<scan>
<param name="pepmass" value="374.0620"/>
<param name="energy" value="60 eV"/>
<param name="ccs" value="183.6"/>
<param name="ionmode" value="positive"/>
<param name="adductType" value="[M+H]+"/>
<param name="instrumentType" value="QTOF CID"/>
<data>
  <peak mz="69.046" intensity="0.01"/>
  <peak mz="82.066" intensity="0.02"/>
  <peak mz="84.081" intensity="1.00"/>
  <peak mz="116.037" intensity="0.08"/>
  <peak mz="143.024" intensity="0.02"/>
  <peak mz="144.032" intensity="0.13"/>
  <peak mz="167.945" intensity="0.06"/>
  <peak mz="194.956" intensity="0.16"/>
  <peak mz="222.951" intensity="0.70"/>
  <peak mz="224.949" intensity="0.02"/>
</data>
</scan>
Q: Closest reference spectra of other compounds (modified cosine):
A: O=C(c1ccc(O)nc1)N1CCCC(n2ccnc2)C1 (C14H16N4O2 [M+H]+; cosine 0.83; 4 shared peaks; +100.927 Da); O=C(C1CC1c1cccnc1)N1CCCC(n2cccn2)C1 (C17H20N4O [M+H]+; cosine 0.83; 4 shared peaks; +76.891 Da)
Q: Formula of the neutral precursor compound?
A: C16H16BrN5O
Q: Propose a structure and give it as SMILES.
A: O=C(c1c[nH]c2ncc(Br)cc12)N1CCCC(n2ccnc2)C1
Q: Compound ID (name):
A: 1-{5-bromo-1H-pyrrolo[2,3-b]pyridine-3-carbonyl}-3-(1H-imidazol-1-yl)piperidine
